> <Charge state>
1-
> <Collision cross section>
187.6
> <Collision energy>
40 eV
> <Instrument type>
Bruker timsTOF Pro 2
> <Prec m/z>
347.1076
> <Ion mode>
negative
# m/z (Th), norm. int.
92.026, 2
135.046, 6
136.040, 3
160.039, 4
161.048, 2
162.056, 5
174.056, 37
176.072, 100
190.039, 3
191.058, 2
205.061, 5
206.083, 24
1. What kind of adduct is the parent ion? [M-H]-
2. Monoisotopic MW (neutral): 348.1144
3. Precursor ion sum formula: C17H19N2O4S-
4. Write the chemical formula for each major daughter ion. 206.083 C11H12NO3-; 176.072 C10H10NO2-; 174.056 C10H8NO2-
5. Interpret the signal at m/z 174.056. C10H8NO2-
6. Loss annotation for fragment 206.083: C6H7NOS
7. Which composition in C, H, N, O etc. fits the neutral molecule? C17H20N2O4S
8. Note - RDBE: 9
9. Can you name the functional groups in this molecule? amide; methoxy; benzene ring; thiophene
10. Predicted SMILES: COCC(C)(NC(=O)c1cccc(OCc2cccs2)c1)C(N)=O
11. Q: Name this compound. 3-methoxy-2-methyl-2-({3-[(thiophen-2-yl)methoxy]phenyl}formamido)propanamide
